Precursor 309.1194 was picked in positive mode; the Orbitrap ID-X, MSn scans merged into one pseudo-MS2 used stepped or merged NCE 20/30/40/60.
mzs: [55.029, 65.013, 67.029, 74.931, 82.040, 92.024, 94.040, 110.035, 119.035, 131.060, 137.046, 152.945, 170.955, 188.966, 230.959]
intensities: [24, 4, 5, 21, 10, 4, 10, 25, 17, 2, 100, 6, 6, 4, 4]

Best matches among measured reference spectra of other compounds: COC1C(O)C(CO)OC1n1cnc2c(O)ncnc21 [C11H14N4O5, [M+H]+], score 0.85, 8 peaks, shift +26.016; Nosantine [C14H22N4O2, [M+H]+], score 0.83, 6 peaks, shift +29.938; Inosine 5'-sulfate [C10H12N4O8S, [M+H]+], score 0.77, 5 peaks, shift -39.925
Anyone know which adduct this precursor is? [M+H]+
Neutral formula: C13H16N4O5
Fragment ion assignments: 137.046 C5H5N4O+, 119.035 C5H3N4+
Can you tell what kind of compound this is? Purine nucleosides
Functional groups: alcohol; imidazole; pyrimidine
Structure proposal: CC1(C)OC2C(CO)OC(n3cnc4c(=O)nc[nH]c43)C2O1
Name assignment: 2',3'-O-Isopropylideneinosine
